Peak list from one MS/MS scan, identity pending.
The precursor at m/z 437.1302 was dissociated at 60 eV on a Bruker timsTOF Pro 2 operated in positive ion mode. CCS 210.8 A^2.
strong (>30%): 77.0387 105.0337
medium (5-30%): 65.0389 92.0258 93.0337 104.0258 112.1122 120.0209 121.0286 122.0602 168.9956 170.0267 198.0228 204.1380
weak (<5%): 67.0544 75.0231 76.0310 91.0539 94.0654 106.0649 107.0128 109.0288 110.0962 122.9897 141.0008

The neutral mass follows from [M+H]+ as 437.1302 - 1.0073 = 436.1229 Da.
Elemental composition C21H25ClN2O4S (+1.3 ppm, RDBE 10), picked from 265 formulas within 10 ppm.
Assigned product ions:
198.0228 C8H8NO3S+, loss of C13H18ClNO
168.9956 C7H5O3S+, loss of C14H21ClN2O
122.0602 C7H8NO+, loss of C14H18ClNO3S
105.0337 C7H5O+, loss of C14H21ClN2O3S; benzoyl
77.0387 C6H5+, loss of C15H21ClN2O4S; phenyl
Spectrum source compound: COc1ccc(Cl)cc1NC(=O)c1cccc(S(=O)(=O)N(C)C2CCCCC2)c1, C21H25ClN2O4S.
